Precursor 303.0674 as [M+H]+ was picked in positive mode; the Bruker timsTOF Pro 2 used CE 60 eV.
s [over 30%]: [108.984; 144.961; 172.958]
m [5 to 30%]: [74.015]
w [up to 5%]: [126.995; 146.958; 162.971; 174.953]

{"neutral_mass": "302.0589", "formula": "C13H16Cl2N2O2", "smiles": "N1(C(=O)c2c(Cl)cccc2Cl)CCNC(CCO)C1"}
